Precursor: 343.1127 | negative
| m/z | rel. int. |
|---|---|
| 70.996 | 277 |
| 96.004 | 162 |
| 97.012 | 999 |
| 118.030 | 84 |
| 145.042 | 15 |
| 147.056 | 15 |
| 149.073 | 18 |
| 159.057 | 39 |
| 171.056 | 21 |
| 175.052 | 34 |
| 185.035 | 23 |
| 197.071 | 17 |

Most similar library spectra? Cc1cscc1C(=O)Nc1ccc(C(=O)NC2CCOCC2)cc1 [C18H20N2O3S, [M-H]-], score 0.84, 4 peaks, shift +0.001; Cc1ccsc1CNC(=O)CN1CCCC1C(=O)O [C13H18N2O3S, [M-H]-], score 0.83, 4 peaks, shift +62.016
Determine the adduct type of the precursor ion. [M-H]-
Which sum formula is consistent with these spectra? C18H20N2O3S
What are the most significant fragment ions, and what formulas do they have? 118.030 C7H4NO-, 97.012 C5H5S-, 96.004 C5H4S-
Molecular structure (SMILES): c1ccc(C(=O)N2CCCC(O)C2)cc1NC(=O)c1sccc1C
Which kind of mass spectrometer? Bruker timsTOF Pro 2
Energy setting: 60 eV
CCS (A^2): 181.6
